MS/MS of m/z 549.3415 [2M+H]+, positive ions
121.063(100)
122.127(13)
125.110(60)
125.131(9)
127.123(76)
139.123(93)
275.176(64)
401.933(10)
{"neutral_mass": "274.1681", "formula": "C16H22N2O2", "precursor_ion": "C32H45N4O4+", "fragments": "275.176 C16H23N2O2+, 139.123 C8H15N2+, 127.123 C7H15N2+, 121.063 C8H9O+", "smiles": "Cc1cccc(OCC(=O)N2CCN3CCCC3C2)c1", "instrument": "Bruker timsTOF Pro 2", "collision_energy": "60 eV"}
